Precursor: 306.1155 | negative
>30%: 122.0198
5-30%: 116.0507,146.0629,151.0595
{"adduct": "[M-H]-", "formula": "C16H21NO3S", "fragments": "151.0595 C9H11S-, 122.0198 C7H6S-, 116.0507 C8H6N-", "rdbe": "7", "groups": "carboxylic acid, amide, thioether, benzene ring, pyrrolidine", "smiles": "CCSCc1ccc(C(=O)N2CCC(C)(C(=O)O)C2)cc1", "instrument": "Bruker timsTOF Pro 2", "collision_energy": "60 eV", "ccs": "192.2"}
